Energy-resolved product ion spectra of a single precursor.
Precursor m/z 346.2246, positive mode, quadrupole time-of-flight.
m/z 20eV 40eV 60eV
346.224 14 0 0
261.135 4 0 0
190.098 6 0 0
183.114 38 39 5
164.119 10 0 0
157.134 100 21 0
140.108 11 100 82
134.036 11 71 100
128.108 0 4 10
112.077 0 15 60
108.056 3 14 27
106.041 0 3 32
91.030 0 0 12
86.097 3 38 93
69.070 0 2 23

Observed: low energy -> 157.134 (C8H17N2O+) base peak; high energy -> 134.036 (C6H4N3O+) base peak.
Adduct: [M+H]+
Formula: C18H27N5O2
Name: 3-(1-tert-butyl-4-cyano-1H-pyrrol-2-yl)-1-[3-oxo-3-(piperidin-1-yl)propyl]urea
Smiles: CC(C)(C)n1cc(C#N)cc1NC(=O)NCCC(=O)N1CCCCC1
